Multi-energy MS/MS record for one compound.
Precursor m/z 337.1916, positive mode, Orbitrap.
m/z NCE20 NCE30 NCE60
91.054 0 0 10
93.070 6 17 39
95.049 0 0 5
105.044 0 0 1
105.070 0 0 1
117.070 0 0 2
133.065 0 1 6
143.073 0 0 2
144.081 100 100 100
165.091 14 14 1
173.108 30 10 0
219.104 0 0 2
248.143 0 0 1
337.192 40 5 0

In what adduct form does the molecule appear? [M+H]+. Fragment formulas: 165.091 C10H13O2+, 144.081 C10H10N+, 93.070 C7H9+, 91.054 C7H7+. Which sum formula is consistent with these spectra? C21H24N2O2. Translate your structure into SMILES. CCC1=CC2CN3CCc4c([nH]c5ccccc45)C(C(=O)OC)(C2)C13. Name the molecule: Catharanthine. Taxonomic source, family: Apocynaceae.
